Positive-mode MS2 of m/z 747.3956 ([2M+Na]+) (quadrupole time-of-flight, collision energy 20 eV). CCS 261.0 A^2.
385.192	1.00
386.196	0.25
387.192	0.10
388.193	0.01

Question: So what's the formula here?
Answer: C20H30N2O2S
